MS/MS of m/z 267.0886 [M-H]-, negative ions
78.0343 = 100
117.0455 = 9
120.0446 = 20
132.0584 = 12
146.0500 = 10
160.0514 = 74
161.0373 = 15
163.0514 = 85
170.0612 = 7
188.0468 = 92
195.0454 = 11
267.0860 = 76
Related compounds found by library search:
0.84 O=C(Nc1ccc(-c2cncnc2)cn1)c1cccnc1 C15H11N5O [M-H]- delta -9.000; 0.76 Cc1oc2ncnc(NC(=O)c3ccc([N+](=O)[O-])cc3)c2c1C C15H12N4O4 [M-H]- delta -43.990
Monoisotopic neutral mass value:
268.0960
What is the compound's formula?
C14H12N4O2
Which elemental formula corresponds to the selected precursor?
C14H11N4O2-
How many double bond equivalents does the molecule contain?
11
Structural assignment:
Cc1oc2ncnc(NC(=O)c3cccnc3)c2c1C
Molecule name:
N-{5,6-dimethylfuro[2,3-d]pyrimidin-4-yl}pyridine-3-carboxamide
MS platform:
Bruker timsTOF Pro 2
Which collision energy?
40 eV
Collision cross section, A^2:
161.7
